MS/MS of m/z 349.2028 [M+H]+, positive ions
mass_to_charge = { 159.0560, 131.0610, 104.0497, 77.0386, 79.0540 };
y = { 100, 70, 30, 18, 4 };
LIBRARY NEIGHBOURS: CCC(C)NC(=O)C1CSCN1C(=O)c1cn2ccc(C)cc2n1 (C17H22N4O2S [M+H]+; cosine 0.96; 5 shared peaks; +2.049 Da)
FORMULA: C21H24N4O
PRECURSOR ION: C21H25N4O+
DIAGNOSTIC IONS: 77.0386 = phenyl
RDBE: 12
GROUPS: amide; aniline nitrogen; benzene ring; pyridine; piperidine; imidazole
SMILES: Cc1ccc(NC2CCN(C(=O)c3cn4ccc(C)cc4n3)CC2)cc1
INSTRUMENT: Bruker timsTOF Pro 2
COLLISION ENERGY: 60 eV
CCS: 191.1
